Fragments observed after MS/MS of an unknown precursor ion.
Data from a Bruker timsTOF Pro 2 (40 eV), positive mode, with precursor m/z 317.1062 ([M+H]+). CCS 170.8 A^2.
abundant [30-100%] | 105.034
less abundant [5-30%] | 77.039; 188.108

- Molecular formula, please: C17H17ClN2O2
- Substructures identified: amide; benzene ring; pyridine; piperidine; aryl chloride
- Top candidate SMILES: n1cc(Cl)ccc1OC1CCCN(C(=O)c2ccccc2)C1
